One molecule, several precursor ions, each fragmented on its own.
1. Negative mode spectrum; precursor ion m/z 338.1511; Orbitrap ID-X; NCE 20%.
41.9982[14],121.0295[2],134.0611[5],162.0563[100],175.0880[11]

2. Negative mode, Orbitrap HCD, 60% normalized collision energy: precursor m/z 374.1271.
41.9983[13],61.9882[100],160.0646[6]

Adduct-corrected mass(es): 339.1584 from 338.1511 as [M-H]-, 339.1577 from 374.1271 as [M+Cl]-.
Question: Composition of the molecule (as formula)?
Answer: C19H21N3O3
Question: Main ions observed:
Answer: from the [M-H]- precursor, 175.0880 C10H11N2O-; 162.0563 C9H8NO2-; 134.0611 C8H8NO-; 41.9982 CNO-
Question: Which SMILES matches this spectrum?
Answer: CN1C(=O)CCc2cc(NC(=O)NCC(O)c3ccccc3)ccc21
